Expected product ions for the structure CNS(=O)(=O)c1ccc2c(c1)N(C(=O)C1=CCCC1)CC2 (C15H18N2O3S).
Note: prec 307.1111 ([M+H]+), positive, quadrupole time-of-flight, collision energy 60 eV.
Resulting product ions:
ProductMz	Rel. Int. (%)
65.0388	10
67.0547	25
91.0546	4
95.0495	100
115.0545	3
117.0571	4
118.0651	6
127.0545	2
128.0624	10
129.0699	8
141.0702	6
142.0775	4
154.0661	4
169.0650	2
184.0764	3
197.0832	5
